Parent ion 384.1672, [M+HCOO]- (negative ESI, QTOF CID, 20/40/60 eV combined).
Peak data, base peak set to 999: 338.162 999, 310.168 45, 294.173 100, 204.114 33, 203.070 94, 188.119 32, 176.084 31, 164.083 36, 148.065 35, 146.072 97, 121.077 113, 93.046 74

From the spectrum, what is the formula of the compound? C18H21N5O2. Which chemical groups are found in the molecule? amide, lactam, pyridine, pyrazole. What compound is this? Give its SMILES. O=C(NC1CCCN(c2cccnc2)C1=O)c1[nH]nc2c1CCCC2.
